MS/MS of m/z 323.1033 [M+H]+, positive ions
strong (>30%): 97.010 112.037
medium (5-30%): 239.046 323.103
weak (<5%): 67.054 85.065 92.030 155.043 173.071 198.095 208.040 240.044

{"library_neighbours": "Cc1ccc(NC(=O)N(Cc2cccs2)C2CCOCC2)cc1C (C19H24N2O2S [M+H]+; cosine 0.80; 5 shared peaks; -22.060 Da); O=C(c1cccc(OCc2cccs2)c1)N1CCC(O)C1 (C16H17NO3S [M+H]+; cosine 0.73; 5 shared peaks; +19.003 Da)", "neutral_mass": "322.0963", "formula": "C13H17F3N2O2S", "smiles": "O=C(NC1CCOCC1)N(Cc1ccsc1)CC(F)(F)F", "instrument": "Orbitrap ID-X", "collision_energy": "NCE 20/30/60 merged"}
